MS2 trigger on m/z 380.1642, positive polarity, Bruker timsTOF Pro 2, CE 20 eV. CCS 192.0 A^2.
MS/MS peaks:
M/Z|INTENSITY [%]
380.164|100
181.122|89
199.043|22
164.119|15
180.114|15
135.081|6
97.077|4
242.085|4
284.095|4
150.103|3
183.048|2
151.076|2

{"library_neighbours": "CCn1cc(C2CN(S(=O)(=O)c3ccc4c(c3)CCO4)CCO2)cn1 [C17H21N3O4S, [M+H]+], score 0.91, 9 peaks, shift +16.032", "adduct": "[M+H]+", "formula": "C18H25N3O4S", "groups": "methoxy; sulfonamide; benzene ring; morpholine; pyrazole", "smiles": "CCn1cc(C2CN(S(=O)(=O)c3cc(C)c(OC)cc3C)CCO2)cn1"}
